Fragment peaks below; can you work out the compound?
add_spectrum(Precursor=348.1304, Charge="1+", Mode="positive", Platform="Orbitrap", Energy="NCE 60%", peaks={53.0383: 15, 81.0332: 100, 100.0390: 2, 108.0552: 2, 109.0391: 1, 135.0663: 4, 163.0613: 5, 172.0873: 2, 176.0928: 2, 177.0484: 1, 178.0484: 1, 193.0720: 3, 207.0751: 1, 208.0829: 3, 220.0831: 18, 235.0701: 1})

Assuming [M+H]+, what neutral mass results? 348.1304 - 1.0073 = 347.1231 Da.
5 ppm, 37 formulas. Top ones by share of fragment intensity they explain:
C15H17N5O5 +0.4 ppm, 100%
C13H19F2N5O2S +1.1 ppm, 100%
C15H25NO4S2 +1.8 ppm, 93%
C11H21F3N3O4P +2.7 ppm, 93%
C10H18ClN9O3 +2.9 ppm, 88%
Parsimony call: C15H17N5O5 (+0.4 ppm, RDBE 10) beats C13H19F2N5O2S, which covers the fragments equally but needs more heteroatom kinds.
With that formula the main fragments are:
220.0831 C9H10N5O2+, loss of C6H8O3
193.0720 C8H9N4O2+, loss of C7H9NO3
163.0613 C7H7N4O+, loss of C8H11NO4
135.0663 C6H7N4+, loss of C9H11NO5
81.0332 C5H5O+, loss of C10H13N5O4
53.0383 C4H5+, loss of C11H13N5O5
Fragmentation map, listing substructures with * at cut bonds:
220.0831 *CNc1nc2c(c(=O)n(C)c(=O)n2C)n1C*
193.0720 *Cn1c(*)nc2c1c(=O)n(C)c(=O)n2C
81.0332 *Cc1ccco1
The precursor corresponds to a C15H17N5O5 species with structure c1(=O)c2c(nc(NCc3ccco3)n2CC(=O)OC)n(C)c(=O)n1C.
